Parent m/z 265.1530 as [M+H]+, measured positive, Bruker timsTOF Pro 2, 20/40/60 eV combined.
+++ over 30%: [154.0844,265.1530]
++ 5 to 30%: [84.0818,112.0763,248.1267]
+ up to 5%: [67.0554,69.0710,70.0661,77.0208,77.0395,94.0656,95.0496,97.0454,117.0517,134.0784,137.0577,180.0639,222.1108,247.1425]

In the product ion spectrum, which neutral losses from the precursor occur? H3N (ammonia) to 248.1267. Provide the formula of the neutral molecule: C12H19F3N2O. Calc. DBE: 3. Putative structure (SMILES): NC1CCCC1C(=O)N1CCCC(C(F)(F)F)C1.
